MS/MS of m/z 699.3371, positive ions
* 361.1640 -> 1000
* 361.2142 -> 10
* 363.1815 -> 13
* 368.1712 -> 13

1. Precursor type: [2M+Na]+
2. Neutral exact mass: 338.1743
3. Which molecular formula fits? C19H22N4O2
4. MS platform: Bruker timsTOF Pro 2
5. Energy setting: stepped 20/40/60 eV
6. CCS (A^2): 249.9
